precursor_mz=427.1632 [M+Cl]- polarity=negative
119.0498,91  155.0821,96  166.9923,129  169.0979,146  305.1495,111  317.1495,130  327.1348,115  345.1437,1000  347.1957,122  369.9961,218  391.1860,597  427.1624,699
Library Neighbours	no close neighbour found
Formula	C20H28N2O6
Fragments	391.1860 C20H27N2O6-; 347.1957 C19H27N2O4-; 345.1437 C18H21N2O5-; 327.1348 C18H19N2O4-; 169.0979 C8H13N2O2-
Groups	ester, amide, phenol, benzene ring, epoxide
Smiles	c1(O)ccc(CCNC(=O)C(CC(C)C)NC(=O)C2OC2C(=O)OCC)cc1
Name	JPM-OEt
Instrument	Orbitrap ID-X, MSn scans merged into one pseudo-MS2
Collision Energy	merged NCE 15/20/40/60
